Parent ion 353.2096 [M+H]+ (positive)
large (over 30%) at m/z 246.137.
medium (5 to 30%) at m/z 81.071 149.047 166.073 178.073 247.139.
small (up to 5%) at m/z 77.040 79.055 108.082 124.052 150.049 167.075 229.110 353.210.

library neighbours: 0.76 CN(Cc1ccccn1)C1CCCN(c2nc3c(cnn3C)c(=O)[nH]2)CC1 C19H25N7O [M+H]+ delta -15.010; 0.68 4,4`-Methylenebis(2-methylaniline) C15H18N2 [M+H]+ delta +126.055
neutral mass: 352.2012
candidate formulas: C18H28F4O2 (-0.6 ppm), C19H24N6O (+3.3 ppm), C21H30F2S (-3.7 ppm), C11H25F5N6O (+3.8 ppm); 35 CHNOPSFCl formulas within 10 ppm
formula: C19H24N6O
fragments: 246.137 C12H16N5O+; 166.073 C6H8N5O+; 149.047 C6H5N4O+
smiles: Cc1ccccc1NC1(CNc2nc3c(cnn3C)c(=O)[nH]2)CCCC1
name: 1-methyl-6-[({1-[(2-methylphenyl)amino]cyclopentyl}methyl)amino]-1H,4H,5H-pyrazolo[3,4-d]pyrimidin-4-one
instrument: Bruker timsTOF Pro 2
collision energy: 20/40/60 eV combined
ccs: 182.7
